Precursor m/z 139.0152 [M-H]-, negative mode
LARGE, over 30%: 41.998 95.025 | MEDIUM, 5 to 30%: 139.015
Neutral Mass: 140.0222
Formula: C5H4N2O3
Smiles: C(=O)(O)c1cn[nH]c(=O)c1
Instrument: Orbitrap ID-X
Collision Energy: NCE 15%
